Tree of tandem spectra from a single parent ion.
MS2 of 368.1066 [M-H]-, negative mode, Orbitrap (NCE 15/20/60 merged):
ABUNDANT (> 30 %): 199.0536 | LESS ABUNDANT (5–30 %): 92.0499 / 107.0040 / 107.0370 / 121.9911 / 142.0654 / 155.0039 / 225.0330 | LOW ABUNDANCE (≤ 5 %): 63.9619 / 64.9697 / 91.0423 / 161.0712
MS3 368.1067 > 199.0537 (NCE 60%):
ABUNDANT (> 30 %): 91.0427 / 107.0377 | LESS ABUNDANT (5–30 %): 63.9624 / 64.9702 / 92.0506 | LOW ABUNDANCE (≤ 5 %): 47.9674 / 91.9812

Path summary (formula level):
C19H18N3O3S- -(C11H7NO)-> C8H11N2O2S-
{"formula": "C19H19N3O3S", "smiles": "CCNS(=O)(=O)c1ccc(NC(=O)Nc2cccc3ccccc23)cc1"}
